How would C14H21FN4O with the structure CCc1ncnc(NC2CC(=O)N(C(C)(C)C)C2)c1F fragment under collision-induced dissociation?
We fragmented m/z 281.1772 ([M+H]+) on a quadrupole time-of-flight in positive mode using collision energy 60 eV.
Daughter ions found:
84.044 6 C4H6NO+
95.060 3
100.043 17
109.076 5 C6H9N2+
112.043 2 C5H5FN2+
115.067 4
119.061 4
127.054 100
136.087 3 C7H10N3+
139.062 4
142.078 62 C6H9FN3+
148.074 6
151.055 7
153.033 8
154.078 7 C7H9FN3+
156.094 4 C7H11FN3+
163.099 6
166.077 4 C8H9FN3+
168.057 5 C7H7FN3O+
183.104 4 C8H12FN4+
CCS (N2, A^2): 172.7
